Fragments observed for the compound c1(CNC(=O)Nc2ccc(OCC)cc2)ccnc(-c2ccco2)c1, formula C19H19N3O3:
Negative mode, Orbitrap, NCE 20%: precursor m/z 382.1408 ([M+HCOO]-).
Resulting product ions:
mzs = [199.051, 44.998, 336.136, 314.090, 136.077, 107.038]
intensities = [100, 74, 53, 12, 6, 4]
